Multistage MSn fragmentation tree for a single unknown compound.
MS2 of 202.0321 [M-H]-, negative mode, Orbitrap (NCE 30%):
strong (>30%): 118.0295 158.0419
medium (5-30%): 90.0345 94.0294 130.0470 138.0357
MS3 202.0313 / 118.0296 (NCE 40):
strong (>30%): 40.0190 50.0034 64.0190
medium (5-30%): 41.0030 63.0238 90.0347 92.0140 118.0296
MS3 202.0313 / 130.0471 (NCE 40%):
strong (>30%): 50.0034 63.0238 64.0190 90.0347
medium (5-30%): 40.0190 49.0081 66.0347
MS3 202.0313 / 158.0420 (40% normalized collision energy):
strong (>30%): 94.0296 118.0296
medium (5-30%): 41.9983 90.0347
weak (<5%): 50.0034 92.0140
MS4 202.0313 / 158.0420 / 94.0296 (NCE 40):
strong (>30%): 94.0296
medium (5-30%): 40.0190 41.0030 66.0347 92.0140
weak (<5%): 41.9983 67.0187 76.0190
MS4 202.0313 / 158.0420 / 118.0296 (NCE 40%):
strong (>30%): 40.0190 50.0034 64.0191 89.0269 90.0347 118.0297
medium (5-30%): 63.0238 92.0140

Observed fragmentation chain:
C8H6F2NO3-, minus CH2F2O2 gives C7H4NO-
C8H6F2NO3-, minus C2O3 gives C6H6F2N-
C8H6F2NO3-, minus CO2 gives C7H6F2NO-, minus C2H2F2 gives C5H4NO-
C8H6F2NO3-, minus CO2 gives C7H6F2NO-, minus F2H2 gives C7H4NO-
formula: C8H7F2NO3
smiles: O=C(O)c1ccn(CC(F)F)c(=O)c1
name: 1-(2,2-difluoroethyl)-2-oxo-1,2-dihydropyridine-4-carboxylic acid
